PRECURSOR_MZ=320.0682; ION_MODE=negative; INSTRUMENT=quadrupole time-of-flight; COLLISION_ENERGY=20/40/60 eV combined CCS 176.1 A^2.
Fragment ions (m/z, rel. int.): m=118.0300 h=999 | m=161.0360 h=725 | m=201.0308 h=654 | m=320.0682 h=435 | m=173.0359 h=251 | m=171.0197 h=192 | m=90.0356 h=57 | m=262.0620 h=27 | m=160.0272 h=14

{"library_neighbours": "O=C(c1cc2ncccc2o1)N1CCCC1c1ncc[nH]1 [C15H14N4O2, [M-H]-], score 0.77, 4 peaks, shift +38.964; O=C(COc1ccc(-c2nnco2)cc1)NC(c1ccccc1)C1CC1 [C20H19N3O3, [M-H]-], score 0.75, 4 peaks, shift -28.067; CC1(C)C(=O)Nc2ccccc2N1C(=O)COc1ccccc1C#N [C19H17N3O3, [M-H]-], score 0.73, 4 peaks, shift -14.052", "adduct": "[M-H]-", "candidate_formulas": "C10H17ClN5O3P (-0.9 ppm), C17H11N3O4 (+1.6 ppm), C17H11F4NO (-6.9 ppm), C16H14F2NO2P (+7.6 ppm); 71 CHNOPSFCl formulas within 10 ppm", "formula": "C17H11N3O4", "fragments": "201.0308 C10H5N2O3-; 161.0360 C8H5N2O2-; 118.0300 C7H4NO-", "rdbe": "14", "name": "2-(4-cyanophenoxy)-N-(1,3-dioxo-2,3-dihydro-1H-isoindol-4-yl)acetamide", "smiles": "c1ccc2c(c1NC(=O)COc1ccc(C#N)cc1)C(=O)NC2=O"}
